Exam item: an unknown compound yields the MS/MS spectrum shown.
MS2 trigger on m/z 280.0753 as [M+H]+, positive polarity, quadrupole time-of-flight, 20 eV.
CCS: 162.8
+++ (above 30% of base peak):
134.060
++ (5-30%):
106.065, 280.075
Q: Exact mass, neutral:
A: 279.0678
Q: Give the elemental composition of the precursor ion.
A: C12H14N3O3S+
Q: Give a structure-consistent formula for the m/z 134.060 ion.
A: C8H8NO+
Q: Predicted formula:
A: C12H13N3O3S
Q: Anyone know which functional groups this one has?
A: amide; sulfone; benzene ring; imidazole
Q: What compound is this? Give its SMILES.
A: CS(=O)(=O)c1nccn1Cc1ccc(C(N)=O)cc1
